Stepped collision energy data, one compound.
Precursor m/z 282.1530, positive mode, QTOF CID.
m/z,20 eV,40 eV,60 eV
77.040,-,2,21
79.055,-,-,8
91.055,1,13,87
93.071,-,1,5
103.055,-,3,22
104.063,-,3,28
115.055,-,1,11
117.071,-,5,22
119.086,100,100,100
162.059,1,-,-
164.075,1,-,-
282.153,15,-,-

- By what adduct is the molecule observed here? [M+H]+
- What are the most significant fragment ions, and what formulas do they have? 119.086 C9H11+; 117.071 C9H9+; 115.055 C9H7+; 104.063 C8H8+; 103.055 C8H7+; 91.055 C7H7+; 77.040 C6H5+
- Identify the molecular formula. C15H23NO2S
- Structure, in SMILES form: Cc1ccc(CN2CCCC(S(C)(=O)=O)C2)cc1C
- What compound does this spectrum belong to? 1-[(3,4-dimethylphenyl)methyl]-3-methanesulfonylpiperidine
